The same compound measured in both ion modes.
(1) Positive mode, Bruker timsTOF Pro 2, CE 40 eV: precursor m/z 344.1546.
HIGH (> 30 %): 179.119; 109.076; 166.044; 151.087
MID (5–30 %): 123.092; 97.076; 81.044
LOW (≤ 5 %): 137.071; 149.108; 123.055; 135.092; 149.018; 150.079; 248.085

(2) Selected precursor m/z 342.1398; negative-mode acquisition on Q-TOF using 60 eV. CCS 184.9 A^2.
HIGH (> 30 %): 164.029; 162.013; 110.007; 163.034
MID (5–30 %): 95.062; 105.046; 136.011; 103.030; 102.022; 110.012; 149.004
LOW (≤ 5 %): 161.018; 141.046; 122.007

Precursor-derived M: 343.1473 from 344.1546 as [M+H]+, 343.1471 from 342.1398 as [M-H]-.
- Deduce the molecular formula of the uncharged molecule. C17H21N5OS
- Note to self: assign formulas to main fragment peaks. from the [M-H]- precursor, 164.029 C7H6N3S-, 163.034 C8H7N2S-, 162.013 C7H4N3S-, 105.046 C6H5N2-, 95.062 C5H7N2-
- Structure, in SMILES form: N(c1ncnc2sc(C)cc12)C1CCCOC1c1cnn(CC)c1
